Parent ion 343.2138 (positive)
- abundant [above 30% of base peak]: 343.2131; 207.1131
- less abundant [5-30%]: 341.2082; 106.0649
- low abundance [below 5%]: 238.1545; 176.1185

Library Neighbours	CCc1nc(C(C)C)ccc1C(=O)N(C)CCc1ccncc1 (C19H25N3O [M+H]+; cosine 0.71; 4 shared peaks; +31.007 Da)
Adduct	[M+H]+
Formula	C19H26N4O2
Precursor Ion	C19H27N4O2+
Smiles	Cc1c(C(=O)N(C)C(C)c2ccccn2)cnn1CC1CCOCC1
Instrument	Bruker timsTOF Pro 2
Collision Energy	20 eV
Ccs	190.7
